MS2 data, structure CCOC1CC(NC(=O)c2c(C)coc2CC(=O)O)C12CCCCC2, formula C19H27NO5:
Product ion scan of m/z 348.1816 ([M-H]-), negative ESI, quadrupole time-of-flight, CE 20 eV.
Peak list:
<peaks>
148.042 : 11%
258.146 : 18%
304.193 : 100%
</peaks>
Ion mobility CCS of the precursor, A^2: 188.8
